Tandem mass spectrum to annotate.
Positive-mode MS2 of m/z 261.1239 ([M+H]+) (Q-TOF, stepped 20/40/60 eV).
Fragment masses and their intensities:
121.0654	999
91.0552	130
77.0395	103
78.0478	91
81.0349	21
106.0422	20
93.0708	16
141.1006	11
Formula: C14H16N2O3
Smiles: COc1ccc(CNC(=O)NCc2ccco2)cc1
